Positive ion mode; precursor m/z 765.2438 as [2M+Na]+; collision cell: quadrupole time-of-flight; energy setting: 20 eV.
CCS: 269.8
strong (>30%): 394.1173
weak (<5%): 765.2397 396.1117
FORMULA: C22H17N3O3
FRAGMENTS: 394.1173 C22H17N3NaO3+
